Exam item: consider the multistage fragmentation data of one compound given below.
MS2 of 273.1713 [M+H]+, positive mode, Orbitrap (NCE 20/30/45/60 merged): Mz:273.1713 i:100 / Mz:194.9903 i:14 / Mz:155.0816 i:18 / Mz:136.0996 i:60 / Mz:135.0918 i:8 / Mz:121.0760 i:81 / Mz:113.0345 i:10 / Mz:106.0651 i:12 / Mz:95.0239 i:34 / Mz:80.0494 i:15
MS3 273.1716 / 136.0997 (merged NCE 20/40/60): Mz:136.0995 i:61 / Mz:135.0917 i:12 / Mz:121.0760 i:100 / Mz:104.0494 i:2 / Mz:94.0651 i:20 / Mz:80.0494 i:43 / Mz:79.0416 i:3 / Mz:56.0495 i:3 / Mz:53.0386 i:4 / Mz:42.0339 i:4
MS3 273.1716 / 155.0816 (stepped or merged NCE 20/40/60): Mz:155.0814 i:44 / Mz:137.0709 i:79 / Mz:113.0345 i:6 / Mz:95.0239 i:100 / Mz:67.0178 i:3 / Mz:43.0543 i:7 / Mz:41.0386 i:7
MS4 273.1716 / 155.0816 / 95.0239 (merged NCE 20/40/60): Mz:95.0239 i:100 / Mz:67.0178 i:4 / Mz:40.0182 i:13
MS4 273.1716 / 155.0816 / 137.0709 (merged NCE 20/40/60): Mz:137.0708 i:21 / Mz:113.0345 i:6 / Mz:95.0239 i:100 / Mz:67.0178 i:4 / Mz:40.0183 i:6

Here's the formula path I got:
C15H21N4O+, minus C7H9N2O gives C8H12N2+
Which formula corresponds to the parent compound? C15H20N4O. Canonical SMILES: CN(C(=O)c1ccn(C(C)C)n1)C(C)c1ccncc1. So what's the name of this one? N-methyl-1-(propan-2-yl)-N-[1-(pyridin-4-yl)ethyl]-1H-pyrazole-3-carboxamide.
